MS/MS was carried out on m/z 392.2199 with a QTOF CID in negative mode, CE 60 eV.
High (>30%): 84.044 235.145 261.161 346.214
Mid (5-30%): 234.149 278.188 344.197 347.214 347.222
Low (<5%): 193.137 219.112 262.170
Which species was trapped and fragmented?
[M+HCOO]-
Neutral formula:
C19H29N3O3
Does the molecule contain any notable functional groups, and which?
amide
Candidate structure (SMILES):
CC(=O)NC12CC3CC(C1)CC(C(=O)NCCNC(=O)C1CC1)(C3)C2
